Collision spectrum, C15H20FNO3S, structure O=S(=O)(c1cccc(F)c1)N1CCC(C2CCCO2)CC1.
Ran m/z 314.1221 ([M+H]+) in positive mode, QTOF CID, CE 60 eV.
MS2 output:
123.0365 27
95.0299 1000
93.0704 23
91.0550 29
82.0664 31
79.0550 40
77.0395 47
75.0241 105
74.0160 64
